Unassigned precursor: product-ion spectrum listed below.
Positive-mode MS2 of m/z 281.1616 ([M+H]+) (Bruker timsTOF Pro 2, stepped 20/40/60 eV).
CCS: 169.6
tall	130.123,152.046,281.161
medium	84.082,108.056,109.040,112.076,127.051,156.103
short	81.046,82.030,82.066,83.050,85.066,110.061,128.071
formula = C13H20N4O3
groups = methoxy, urea, pyrrolidine, pyrimidine
smiles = CCOCC1CCN(C(=O)Nc2ccnc(OC)n2)C1
